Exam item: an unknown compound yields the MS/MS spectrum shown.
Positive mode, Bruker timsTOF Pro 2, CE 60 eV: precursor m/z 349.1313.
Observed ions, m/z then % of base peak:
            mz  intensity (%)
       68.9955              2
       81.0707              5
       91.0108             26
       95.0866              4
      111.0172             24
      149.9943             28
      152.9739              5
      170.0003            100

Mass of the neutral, [M+H]+ basis: 349.1313 - 1.0073 = 348.1240 Da
Taking C14H19F3N4OS from the 87 candidates at 10 ppm (+2.5 ppm error, RDBE 6).
Which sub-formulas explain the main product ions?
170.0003 C3H3F3N3S+, loss of C11H17NO
152.9739 C3F3N2S+, loss of C11H20N2O
95.0866 C7H11+, loss of C7H9F3N4OS
81.0707 C6H9+, loss of C8H11F3N4OS
Interpreted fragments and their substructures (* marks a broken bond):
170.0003 *Nc1nnc(C(F)(F)F)s1
152.9739 *c1nnc(C(F)(F)F)s1
81.0707 *C1CCCCC1*
Correct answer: O=C(Nc1nnc(C(F)(F)F)s1)NC1CCC2CCCCC2C1 with formula C14H19F3N4OS
